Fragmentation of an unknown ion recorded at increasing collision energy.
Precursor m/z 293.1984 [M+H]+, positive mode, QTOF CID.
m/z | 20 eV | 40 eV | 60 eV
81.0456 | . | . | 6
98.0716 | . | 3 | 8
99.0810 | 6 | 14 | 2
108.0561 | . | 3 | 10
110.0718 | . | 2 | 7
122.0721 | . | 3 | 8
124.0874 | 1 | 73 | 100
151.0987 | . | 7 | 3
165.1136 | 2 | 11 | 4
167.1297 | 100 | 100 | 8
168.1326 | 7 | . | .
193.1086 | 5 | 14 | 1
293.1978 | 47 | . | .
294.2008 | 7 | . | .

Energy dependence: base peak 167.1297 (C8H15N4+) at low CE -> 124.0874 (C6H10N3+) at high CE.
- Fragment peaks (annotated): 193.1086 C9H13N4O+, 167.1297 C8H15N4+, 165.1136 C8H13N4+, 124.0874 C6H10N3+, 108.0561 C5H6N3+, 99.0810 C6H11O+
- Chemical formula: C15H24N4O2
- Candidate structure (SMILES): Cc1cc(N2CCN(C(=O)C3CCCOC3C)CC2)n[nH]1
- Annotated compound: 1-(5-methyl-1H-pyrazol-3-yl)-4-(2-methyloxane-3-carbonyl)piperazine
